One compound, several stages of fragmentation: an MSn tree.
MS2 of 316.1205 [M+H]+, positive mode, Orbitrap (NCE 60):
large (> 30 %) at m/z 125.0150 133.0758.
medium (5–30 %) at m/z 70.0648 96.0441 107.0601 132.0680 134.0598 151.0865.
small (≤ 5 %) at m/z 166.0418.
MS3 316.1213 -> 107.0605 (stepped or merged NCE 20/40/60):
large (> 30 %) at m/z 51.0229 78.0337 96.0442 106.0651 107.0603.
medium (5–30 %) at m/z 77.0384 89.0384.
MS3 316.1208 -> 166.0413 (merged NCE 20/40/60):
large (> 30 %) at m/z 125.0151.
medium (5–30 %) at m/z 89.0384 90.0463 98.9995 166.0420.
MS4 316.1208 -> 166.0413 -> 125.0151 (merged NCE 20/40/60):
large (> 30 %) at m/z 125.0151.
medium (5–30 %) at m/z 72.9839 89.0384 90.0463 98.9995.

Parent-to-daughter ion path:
C17H19ClN3O+ -(C11H12ClNO)-> C6H7N2+
C17H19ClN3O+ -(C8H10N2O)-> C9H9ClN+ -(C2H3N)-> C7H6Cl+
formula	C17H18ClN3O
smiles	CN(C(=O)Cc1ccccc1Cl)C1CN(c2ccccn2)C1
